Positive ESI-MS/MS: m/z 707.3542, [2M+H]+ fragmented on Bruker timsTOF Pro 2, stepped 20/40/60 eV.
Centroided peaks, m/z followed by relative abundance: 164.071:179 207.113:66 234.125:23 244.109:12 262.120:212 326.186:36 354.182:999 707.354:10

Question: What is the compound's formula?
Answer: C20H23N3O3
Question: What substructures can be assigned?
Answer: amide, lactam, benzene ring, pyridine, piperazine
Question: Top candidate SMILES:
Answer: Cc1ccccc1C1C(=O)NCCN1C(=O)c1cc(O)nc(C(C)C)c1
Question: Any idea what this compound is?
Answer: 4-[2-hydroxy-6-(propan-2-yl)pyridine-4-carbonyl]-3-(2-methylphenyl)piperazin-2-one
